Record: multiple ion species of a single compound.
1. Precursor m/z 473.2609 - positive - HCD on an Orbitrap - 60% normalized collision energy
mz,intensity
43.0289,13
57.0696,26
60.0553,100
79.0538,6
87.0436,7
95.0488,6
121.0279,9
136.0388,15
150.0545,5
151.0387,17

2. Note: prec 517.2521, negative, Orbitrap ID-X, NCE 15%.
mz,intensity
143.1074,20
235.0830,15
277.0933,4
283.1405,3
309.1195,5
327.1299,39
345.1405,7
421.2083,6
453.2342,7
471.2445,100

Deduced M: 472.2536 from 473.2609 as [M+H]+; 472.2539 from 517.2521 as [M+HCOO]-.
- What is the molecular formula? C21H36N4O8
- Note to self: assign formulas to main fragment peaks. from the [M+H]+ precursor, 151.0387 C8H7O3+; 136.0388 C7H6NO2+; 60.0553 CH6N3+; 57.0696 C4H9+; 43.0289 CH3N2+
- Which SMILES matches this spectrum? CCCCCCCC(=O)OCC(O)C(OC)C1OC(C(=O)O)=CC(N=C(N)N)C1NC(C)=O
- Identify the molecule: Laninamivir octanoate
